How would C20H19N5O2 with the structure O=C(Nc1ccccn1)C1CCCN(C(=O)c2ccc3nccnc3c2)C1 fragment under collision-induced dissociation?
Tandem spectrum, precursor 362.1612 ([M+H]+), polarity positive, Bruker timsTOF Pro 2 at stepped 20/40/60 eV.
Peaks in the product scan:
strong (>30%): 129.045 157.040 362.162
medium (5-30%): 95.061 102.034 240.114 268.109
CCS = 187.0
